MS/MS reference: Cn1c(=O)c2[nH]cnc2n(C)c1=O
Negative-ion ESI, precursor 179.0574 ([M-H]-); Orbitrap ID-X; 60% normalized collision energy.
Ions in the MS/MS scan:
41.998	101	CNO-
65.998	999
67.030	180
69.009	98
79.017	998
92.025	183
94.041	893
107.012	233
122.036	929
135.007	657	C5HN3O2-
135.031	589	C5H3N4O-
164.034	715	C6H4N4O2-
